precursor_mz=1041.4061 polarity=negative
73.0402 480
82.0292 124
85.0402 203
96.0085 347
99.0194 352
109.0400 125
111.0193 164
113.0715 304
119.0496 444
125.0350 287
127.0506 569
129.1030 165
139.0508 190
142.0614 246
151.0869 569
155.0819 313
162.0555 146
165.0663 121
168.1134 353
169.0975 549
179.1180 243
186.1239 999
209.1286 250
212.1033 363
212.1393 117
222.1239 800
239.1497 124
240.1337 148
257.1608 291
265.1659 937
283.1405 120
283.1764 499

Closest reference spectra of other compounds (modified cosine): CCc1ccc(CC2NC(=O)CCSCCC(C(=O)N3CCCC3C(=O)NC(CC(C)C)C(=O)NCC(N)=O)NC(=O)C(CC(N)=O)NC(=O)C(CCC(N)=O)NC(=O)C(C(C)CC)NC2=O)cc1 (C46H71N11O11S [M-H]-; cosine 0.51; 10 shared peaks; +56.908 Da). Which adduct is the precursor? [M+Cl]-. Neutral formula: C43H66N12O12S2. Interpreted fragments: 186.1239 C8H16N3O2-, 99.0194 C3H3N2O2-, 85.0402 C3H5N2O-, 73.0402 C2H5N2O-. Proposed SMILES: C1SSCC(N)C(=O)NC(Cc2ccc(O)cc2)C(=O)NC(C(C)CC)C(=O)NC(CCC(N)=O)C(=O)NC(CC(N)=O)C(=O)NC1C(=O)N1CCCC1C(=O)NC(CC(C)C)C(=O)NCC(N)=O. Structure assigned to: oxystin. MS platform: Orbitrap ID-X. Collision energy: NCE 60%.
